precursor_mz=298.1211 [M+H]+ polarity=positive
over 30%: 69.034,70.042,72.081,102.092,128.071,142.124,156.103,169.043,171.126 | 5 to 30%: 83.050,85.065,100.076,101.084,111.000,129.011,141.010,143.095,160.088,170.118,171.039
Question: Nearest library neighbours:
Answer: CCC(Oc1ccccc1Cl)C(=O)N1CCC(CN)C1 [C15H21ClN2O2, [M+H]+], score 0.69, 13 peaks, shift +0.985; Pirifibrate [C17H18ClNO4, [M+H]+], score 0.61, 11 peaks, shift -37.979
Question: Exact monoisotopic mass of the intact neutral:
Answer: 297.1132
Question: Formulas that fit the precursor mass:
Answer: C15H20ClNO3 (+2.2 ppm), C8H16F5N3O3 (+8.9 ppm), C10H18ClF2N5O (-10.0 ppm); 32 CHNOPSFCl formulas within 10 ppm
Question: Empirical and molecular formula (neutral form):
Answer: C15H20ClNO3
Question: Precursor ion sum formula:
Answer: C15H21ClNO3+
Question: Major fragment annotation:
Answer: 102.092 C5H12NO+; 72.081 C4H10N+; 70.042 C4H6O+
Question: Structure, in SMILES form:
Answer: CC(C)(Oc1cccc(Cl)c1)C(=O)NCC1CCOC1
Question: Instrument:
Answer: Bruker timsTOF Pro 2
Question: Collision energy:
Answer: 40 eV
Question: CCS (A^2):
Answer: 172.3
